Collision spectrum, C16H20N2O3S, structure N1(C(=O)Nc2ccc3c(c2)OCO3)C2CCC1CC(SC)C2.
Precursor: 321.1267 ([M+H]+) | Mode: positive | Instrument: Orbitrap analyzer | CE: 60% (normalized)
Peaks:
67.0543, 0.30 C5H7+ | 68.0496, 0.21 C4H6N+ | 91.0545, 0.22 C7H7+ | 93.0701, 0.89 C7H9+ | 95.0494, 0.07 C6H7O+ | 110.0968, 1.00 C7H12N+ | 156.0845, 0.11 C8H14NS+ | 163.0400, 0.09
